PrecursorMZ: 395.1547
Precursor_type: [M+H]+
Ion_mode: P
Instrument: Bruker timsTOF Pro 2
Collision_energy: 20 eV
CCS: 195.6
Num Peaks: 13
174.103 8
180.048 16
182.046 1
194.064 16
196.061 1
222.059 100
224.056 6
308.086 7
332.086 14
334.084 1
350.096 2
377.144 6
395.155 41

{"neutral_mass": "394.1463", "precursor_ion": "C21H23N4O2S+", "fragments": "377.144 C21H21N4OS+, 332.086 C19H14N3OS+, 308.086 C17H14N3OS+, 222.059 C11H12NO2S+, 194.064 C10H12NOS+, 180.048 C9H10NOS+, 174.103 C10H12N3+", "neutral_losses": "H2O (water) to 377.144", "formula": "C21H22N4O2S", "rdbe": "13", "groups": "amide, thioether, benzene ring, pyrazole", "smiles": "Cc1cn(-c2ccccc2)nc1NC(=O)c1ccccc1SCC(=O)N(C)C"}
